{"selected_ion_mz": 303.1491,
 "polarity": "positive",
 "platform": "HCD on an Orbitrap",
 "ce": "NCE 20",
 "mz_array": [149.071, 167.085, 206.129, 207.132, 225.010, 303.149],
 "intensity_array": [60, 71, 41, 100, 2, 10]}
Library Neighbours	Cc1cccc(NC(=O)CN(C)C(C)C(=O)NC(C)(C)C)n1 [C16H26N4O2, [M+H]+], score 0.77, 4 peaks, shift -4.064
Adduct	[M+H-H2O]+
Formula	C20H20N2O2
Fragments	167.085 C13H11+, 149.071 C8H9N2O+
Smiles	O=C(NCCC(O)c1cccc2ccccc12)Nc1ccccc1
